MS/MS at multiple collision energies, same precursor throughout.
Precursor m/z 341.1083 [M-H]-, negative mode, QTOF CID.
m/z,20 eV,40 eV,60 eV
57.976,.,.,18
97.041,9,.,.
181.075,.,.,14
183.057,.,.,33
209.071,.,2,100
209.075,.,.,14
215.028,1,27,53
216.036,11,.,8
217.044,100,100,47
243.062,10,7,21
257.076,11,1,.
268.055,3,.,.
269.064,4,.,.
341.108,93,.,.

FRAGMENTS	243.062 C13H11N2OS-, 217.044 C11H9N2OS-, 216.036 C11H8N2OS-, 183.057 C11H7N2O-
FORMULA	C17H18N4O2S
SMILES	CCc1nnc(C(C)Sc2nc(=O)c(C)c(-c3ccccc3)[nH]2)o1
